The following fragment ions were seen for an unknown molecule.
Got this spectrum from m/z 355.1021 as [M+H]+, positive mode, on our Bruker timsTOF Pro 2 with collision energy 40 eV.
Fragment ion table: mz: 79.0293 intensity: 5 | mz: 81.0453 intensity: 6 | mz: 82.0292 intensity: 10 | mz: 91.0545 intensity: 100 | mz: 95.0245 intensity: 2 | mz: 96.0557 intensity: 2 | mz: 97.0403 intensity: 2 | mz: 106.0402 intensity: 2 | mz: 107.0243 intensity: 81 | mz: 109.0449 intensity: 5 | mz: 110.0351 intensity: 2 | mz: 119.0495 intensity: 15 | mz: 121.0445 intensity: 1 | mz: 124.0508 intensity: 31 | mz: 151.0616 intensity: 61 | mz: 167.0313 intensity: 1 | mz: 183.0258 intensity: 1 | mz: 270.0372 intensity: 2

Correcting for [M+H]+, the parent compound comes out at 355.1021 - 1.0073 = 354.0948 Da.
113 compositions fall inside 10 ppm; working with C15H13F3N4O3 (+2.4 ppm; RDBE 10).
Fragment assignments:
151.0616 C6H7N4O+, loss of C9H7F3O2
119.0495 C8H7O+, loss of C7H7F3N4O2
91.0545 C7H7+, loss of C8H7F3N4O3; benzyl/tropylium
Observed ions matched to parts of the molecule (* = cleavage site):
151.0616 *Nc1ncnc2onc(C)c12
119.0495 *c1ccccc1C(*)CO
Name: 2-({3-methyl-[1,2]oxazolo[5,4-d]pyrimidin-4-yl}amino)-2-[2-(trifluoromethoxy)phenyl]ethan-1-ol; Formula: C15H13F3N4O3; SMILES: C(F)(F)(F)Oc1ccccc1C(CO)Nc1ncnc2onc(C)c12
